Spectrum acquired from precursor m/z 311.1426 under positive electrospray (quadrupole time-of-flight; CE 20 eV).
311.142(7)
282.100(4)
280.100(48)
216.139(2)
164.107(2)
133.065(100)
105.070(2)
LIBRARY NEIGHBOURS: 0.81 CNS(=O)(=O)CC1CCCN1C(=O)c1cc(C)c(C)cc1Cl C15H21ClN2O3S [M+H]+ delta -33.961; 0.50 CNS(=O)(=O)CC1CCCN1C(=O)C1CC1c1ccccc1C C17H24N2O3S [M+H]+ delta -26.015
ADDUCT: [M+H]+
NEUTRAL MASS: 310.1351
FORMULA: C15H22N2O3S
SMILES: CNS(=O)(=O)CC1CCCN1C(=O)c1ccc(C)c(C)c1
NAME: 1-[1-(3,4-dimethylbenzoyl)pyrrolidin-2-yl]-N-methylmethanesulfonamide
